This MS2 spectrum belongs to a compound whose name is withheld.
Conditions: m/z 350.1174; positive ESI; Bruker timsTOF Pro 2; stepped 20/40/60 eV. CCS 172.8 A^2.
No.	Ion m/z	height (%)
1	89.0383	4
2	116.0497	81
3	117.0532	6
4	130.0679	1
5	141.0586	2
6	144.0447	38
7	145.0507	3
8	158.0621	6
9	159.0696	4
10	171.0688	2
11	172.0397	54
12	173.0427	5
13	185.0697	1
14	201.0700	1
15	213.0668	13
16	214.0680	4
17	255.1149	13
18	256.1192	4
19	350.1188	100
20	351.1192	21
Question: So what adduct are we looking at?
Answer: [M+H]+
Question: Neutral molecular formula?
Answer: C16H19N3O4S
Question: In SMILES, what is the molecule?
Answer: CS(=O)(=O)NC1CCN(C(=O)c2cc(O)nc3ccccc23)CC1
Question: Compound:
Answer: N-[1-(2-hydroxyquinoline-4-carbonyl)piperidin-4-yl]methanesulfonamide
